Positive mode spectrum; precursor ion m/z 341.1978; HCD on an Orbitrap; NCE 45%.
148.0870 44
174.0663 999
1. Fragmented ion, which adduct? [M+H]+
2. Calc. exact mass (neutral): 340.1899
3. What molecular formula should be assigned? C19H24N4O2
4. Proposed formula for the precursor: C19H25N4O2+
5. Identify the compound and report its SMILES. Cc1cc(NC(=O)NC2C3CCOC3C23CCCC3)cn2ccnc12
